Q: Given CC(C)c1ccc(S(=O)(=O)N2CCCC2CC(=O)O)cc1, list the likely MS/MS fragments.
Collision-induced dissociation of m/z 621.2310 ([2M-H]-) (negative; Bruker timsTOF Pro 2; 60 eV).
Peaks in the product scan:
MZ, Int., Ion
183.0487, 11, C9H11O2S-
198.0591, 7, C9H12NO2S-
266.1222, 100, C14H20NO2S-
